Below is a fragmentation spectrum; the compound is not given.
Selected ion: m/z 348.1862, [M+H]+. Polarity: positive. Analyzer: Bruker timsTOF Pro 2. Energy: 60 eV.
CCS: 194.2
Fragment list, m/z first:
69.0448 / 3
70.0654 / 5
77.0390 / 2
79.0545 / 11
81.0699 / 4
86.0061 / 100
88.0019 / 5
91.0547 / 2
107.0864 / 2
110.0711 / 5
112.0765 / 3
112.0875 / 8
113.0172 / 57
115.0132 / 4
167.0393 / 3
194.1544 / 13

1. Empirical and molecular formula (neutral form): C17H25N5OS
2. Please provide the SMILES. Cc1cn2nc(N3CCN(C(=O)CCC4CCCC4)CC3)sc2n1
3. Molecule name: 3-cyclopentyl-1-(4-{6-methylimidazo[2,1-b][1,3,4]thiadiazol-2-yl}piperazin-1-yl)propan-1-one
